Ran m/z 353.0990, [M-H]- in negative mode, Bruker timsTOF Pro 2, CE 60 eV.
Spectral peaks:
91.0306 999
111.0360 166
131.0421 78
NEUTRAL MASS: 354.1059
PRECURSOR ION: C16H16ClF2N4O-
FRAGMENTS: 131.0421 C5H5F2N2-, 111.0360 C5H4FN2-, 91.0306 C5H3N2-
FORMULA: C16H17ClF2N4O
RDBE: 9
GROUPS: amide, aniline nitrogen, benzene ring, pyrrolidine, pyrazole, aryl chloride
SMILES: O=C(NC1CCN(c2ccc(Cl)cc2)C1)c1cn(C)nc1C(F)F
